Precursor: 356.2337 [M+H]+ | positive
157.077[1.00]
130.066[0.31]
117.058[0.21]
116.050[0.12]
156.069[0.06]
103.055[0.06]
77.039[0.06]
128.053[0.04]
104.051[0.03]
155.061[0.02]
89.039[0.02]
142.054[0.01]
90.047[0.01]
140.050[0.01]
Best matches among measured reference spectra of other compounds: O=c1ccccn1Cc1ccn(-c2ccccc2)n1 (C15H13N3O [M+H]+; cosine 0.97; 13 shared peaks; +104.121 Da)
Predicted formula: C21H29N3O2
Fragment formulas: 157.077 C10H9N2+, 156.069 C10H8N2+, 77.039 C6H5+
Are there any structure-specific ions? 77.039 = phenyl
Which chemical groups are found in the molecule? tertiary amine; benzene ring; piperidine; pyrazole
Structure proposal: c1ccc(-n2ccc(CN3CCC(OCC4CCCCO4)CC3)n2)cc1
Instrument: Bruker timsTOF Pro 2
Collision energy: 60 eV
CCS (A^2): 195.8
